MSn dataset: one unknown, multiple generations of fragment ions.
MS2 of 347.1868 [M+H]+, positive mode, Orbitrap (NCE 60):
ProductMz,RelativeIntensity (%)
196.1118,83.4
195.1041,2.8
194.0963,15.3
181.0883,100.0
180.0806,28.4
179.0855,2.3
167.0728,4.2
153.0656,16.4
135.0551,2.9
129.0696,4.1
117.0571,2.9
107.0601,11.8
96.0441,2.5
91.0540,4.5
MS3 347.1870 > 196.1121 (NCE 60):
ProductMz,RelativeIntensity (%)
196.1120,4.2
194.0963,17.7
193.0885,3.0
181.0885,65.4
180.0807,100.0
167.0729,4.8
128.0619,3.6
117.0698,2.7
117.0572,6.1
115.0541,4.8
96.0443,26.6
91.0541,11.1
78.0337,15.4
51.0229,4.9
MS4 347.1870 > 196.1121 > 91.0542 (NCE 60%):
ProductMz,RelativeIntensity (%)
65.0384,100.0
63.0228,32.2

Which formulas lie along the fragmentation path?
C21H23N4O+ -(C7H9N3O)-> C14H14N+ -(C7H7N)-> C7H7+
FORMULA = C21H22N4O
SMILES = Cc1ccc(CC(NC(=O)c2n[nH]c3c2CCC3)c2ccccn2)cc1
